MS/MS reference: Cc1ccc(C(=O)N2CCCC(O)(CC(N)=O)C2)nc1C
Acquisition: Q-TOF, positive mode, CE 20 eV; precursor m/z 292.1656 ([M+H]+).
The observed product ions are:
- INTENSE (>30%): 141.1025 [C7H13N2O+] / 257.1296 [C15H17N2O2+] / 274.1557 [C15H20N3O2+] / 292.1658 [C15H22N3O3+]
- MODERATE (5-30%): 82.0651 [C5H8N+] / 134.0603 [C8H8NO+] / 152.0708 [C8H10NO2+] / 233.1294 [C13H17N2O2+]
Collision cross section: 164.0
